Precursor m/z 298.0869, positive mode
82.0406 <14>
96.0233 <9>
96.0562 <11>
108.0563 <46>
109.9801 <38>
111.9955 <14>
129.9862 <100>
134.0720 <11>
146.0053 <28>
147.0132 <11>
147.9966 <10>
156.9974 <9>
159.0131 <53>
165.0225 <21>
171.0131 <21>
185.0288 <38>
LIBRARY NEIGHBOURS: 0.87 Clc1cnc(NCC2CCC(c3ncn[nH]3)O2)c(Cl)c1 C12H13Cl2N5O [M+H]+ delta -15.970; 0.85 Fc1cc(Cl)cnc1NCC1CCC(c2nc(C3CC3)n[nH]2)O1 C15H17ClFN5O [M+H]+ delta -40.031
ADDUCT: [M+H]+
NEUTRAL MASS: 297.0793
CANDIDATE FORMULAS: C7H10F3N7O3 (-0.3 ppm), C12H13ClFN5O (+1.2 ppm), C8H14F2N5O3P (-2.0 ppm), C20H11NO2 (+2.2 ppm), C9H11N7O5 (-8.6 ppm); 43 CHNOPSFCl formulas within 10 ppm
FORMULA: C12H13ClFN5O
FRAGMENTS: 185.0288 C8H7ClFN2+, 159.0131 C6H5ClFN2+, 129.9862 C5H2ClFN+
NAME: 5-chloro-3-fluoro-N-{[(2R,5S)-5-(1H-1,2,4-triazol-5-yl)oxolan-2-yl]methyl}pyridin-2-amine
SMILES: Fc1cc(Cl)cnc1NCC1CCC(c2ncn[nH]2)O1
INSTRUMENT: Bruker timsTOF Pro 2
COLLISION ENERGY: 60 eV
CCS: 160.6
